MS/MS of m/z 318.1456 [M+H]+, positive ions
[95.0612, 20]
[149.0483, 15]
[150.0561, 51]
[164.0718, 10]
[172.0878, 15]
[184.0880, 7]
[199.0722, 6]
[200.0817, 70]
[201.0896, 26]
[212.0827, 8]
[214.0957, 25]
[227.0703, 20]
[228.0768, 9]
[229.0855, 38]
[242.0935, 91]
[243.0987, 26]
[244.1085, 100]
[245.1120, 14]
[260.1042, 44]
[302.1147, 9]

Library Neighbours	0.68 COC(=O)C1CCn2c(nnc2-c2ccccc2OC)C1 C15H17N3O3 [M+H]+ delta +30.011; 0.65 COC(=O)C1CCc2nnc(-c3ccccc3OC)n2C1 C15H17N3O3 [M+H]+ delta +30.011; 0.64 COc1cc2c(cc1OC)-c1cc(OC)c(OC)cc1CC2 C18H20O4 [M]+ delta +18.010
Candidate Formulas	C17H15N7 (-1.8 ppm), C16H19N3O4 (+2.4 ppm), C11H20ClN7O2 (+5.1 ppm), C11H19F4N3O3 (+6.5 ppm), C10H24ClN3O6 (+9.3 ppm); 41 CHNOPSFCl formulas within 10 ppm
Formula	C16H19N3O4
Fragments	260.1042 C13H14N3O3+, 244.1085 C13H14N3O2+, 242.0935 C13H12N3O2+, 200.0817 C11H10N3O+, 172.0878 C10H10N3+
Smiles	COC(=O)C1CCn2c(nnc2-c2ccc(OC)cc2OC)C1
Instrument	Bruker timsTOF Pro 2
Collision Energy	60 eV
Ccs	173.7
